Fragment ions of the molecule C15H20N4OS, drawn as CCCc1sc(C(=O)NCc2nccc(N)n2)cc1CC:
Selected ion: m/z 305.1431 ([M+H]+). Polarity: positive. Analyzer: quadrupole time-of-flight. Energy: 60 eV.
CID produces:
77.0396 38
79.0553 43
80.0621 47
81.0457 28
91.0549 543
97.0114 118
105.0706 59
109.0113 45
111.0275 25
119.0861 25
123.0269 371
124.0349 999
138.0500 20
139.0218 22
152.0299 366
181.0692 400
CCS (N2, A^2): 180.6
